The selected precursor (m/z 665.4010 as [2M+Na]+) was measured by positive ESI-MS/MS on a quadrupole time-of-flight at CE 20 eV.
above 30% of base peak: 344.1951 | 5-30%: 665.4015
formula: C17H27N3O3
rdbe: 6
